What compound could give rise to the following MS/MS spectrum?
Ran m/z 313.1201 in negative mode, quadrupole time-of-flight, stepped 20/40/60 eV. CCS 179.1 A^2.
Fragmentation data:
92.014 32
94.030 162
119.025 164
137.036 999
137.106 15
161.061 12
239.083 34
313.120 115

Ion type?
[M-H]-
Neutral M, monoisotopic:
314.1267
Q: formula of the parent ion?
C17H17N2O4-
Major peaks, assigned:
239.083 C14H11N2O2-, 137.036 C6H5N2O2-, 119.025 C6H3N2O-, 94.030 C5H4NO-, 92.014 C5H2NO-
Can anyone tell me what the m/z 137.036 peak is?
C6H5N2O2-
Precursor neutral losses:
C3H6O2 (C3H6O2 (methyl acetate or propionic acid)) to 239.083
Elemental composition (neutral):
C17H18N2O4
How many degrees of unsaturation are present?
10
Substructures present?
ester; amide; phenol; methoxy; benzene ring; pyridine
Proposed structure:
COC(=O)CC(NC(=O)c1cccnc1O)c1ccc(C)cc1
What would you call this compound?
methyl 3-[(2-hydroxypyridin-3-yl)formamido]-3-(4-methylphenyl)propanoate
